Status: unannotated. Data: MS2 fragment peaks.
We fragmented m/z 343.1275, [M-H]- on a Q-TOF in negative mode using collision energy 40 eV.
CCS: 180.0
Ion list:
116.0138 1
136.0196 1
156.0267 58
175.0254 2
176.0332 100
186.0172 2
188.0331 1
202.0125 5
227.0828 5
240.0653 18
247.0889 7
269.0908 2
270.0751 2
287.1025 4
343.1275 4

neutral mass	344.1348
precursor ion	C16H18F3N2O3-
fragments	287.1025 C13H14F3N2O2-; 247.0889 C13H12FN2O2-; 240.0653 C12H9F3NO-; 227.0828 C13H11N2O2-; 202.0125 C8H3F3NO2-; 176.0332 C7H5F3NO-; 156.0267 C7H4F2NO-
formula	C16H19F3N2O3
rdbe	7
groups	amide; phenol; benzene ring; piperidine; trifluoromethyl
smiles	CCC(=O)N1CCCC(C(=O)Nc2cc(C(F)(F)F)ccc2O)C1
